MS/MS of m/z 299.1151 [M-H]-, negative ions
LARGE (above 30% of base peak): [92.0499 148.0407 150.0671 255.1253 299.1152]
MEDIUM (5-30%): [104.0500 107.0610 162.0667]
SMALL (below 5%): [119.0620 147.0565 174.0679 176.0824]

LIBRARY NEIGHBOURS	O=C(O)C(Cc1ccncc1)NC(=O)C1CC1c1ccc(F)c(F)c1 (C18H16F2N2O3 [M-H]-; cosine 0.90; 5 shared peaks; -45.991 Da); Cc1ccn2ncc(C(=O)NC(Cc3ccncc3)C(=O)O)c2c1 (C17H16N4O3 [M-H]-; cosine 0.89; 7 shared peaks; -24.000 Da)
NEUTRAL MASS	300.1222
FORMULA	C15H16N4O3
PRECURSOR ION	C15H15N4O3-
NAME	2-[(2,4-dimethylpyrimidin-5-yl)formamido]-3-(pyridin-4-yl)propanoic acid
SMILES	Cc1ncc(C(=O)NC(Cc2ccncc2)C(=O)O)c(C)n1
INSTRUMENT	Bruker timsTOF Pro 2
COLLISION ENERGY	20 eV
CCS	172.1
